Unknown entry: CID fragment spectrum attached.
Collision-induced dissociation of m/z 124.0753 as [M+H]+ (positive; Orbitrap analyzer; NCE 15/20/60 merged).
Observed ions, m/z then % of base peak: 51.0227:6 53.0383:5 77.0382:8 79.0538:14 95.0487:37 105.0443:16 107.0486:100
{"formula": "C7H9NO", "groups": "phenol, primary amine, benzene ring", "smiles": "c1cccc(O)c1CN", "name": "2-(Aminomethyl)phenol", "reported_from": "Reseda odorata, Fagopyrum esculentum"}
